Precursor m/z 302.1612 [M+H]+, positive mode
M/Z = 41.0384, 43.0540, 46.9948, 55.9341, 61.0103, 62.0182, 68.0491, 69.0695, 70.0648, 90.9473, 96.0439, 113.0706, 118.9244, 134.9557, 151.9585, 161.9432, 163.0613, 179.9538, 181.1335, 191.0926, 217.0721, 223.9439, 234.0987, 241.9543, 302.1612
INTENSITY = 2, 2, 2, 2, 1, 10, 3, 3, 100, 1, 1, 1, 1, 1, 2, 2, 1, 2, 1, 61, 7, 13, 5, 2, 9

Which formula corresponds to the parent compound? C15H19N5O2. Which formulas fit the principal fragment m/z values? 234.0987 C10H12N5O2+; 217.0721 C10H9N4O2+; 191.0926 C9H11N4O+; 70.0648 C4H8N+; 69.0695 C5H9+. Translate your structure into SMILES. N#Cc1nccnc1OC1CCN(C(=O)NC2CCCC2)C1. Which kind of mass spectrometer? Orbitrap ID-X. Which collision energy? merged NCE 20/30/60.
